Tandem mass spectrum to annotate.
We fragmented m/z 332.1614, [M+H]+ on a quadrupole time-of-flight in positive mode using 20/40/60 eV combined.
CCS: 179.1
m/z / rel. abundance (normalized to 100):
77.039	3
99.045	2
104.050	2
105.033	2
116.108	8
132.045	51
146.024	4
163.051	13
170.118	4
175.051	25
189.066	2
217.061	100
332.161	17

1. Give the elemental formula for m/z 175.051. C9H7N2O2+
2. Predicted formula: C17H21N3O4
3. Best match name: 1-[3-(2-ethylmorpholin-4-yl)-3-oxopropyl]-1,2,3,4-tetrahydroquinazoline-2,4-dione
4. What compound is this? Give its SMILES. c1cccc2c(=O)[nH]c(=O)n(CCC(=O)N3CCOC(CC)C3)c12
